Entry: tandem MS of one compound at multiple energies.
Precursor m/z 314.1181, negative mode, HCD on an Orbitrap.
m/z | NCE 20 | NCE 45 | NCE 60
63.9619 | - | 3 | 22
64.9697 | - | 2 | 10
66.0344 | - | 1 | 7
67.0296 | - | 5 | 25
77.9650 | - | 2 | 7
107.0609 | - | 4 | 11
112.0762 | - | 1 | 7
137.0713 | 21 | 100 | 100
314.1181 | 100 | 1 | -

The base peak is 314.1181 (C13H20N3O4S-) when the collision energy is low and 137.0713 (C7H9N2O-) when it is high.
Adduct: [M-H]-
Fragments: 137.0713 C7H9N2O-; 107.0609 C6H7N2-; 67.0296 C3H3N2-; 64.9697 HO2S-; 63.9619 O2S-
Formula: C13H21N3O4S
Smiles: O=S(=O)(NC1CCC(O)CC1)c1cnn(C2CCOC2)c1
